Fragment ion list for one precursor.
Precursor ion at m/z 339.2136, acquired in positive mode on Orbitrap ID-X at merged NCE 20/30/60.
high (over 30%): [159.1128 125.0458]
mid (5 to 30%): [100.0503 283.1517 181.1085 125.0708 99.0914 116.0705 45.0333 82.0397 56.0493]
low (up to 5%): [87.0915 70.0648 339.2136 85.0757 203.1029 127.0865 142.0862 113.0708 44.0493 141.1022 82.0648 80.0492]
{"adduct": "[M+H]+", "formula": "C15H26N6O3", "groups": "amide, methoxy, urea, piperazine", "smiles": "COCC(=O)N1CCN(C(=O)NCc2ncnn2C(C)(C)C)CC1"}
